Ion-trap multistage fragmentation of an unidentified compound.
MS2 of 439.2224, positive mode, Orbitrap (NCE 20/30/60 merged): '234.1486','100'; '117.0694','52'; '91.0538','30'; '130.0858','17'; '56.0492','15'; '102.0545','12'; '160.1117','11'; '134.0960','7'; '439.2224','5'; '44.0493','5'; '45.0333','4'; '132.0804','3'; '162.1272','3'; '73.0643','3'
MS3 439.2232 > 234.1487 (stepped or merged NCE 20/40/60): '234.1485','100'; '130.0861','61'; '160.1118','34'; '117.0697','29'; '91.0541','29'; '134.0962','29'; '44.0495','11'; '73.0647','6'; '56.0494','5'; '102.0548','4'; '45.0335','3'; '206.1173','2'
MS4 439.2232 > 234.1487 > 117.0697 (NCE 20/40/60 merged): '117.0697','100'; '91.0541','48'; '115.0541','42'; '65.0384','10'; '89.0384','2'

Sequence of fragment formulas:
C25H31N2O5+ -(C11H11NO3)-> C14H20NO2+ -(C5H11NO2)-> C9H9+
{"adduct": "[M+H]+", "formula": "C25H30N2O5", "smiles": "C(=O)(OCC)C(CCc1ccccc1)NC(C)C(=O)N1Cc2ccccc2CC1C(=O)O", "name": "quinapril"}
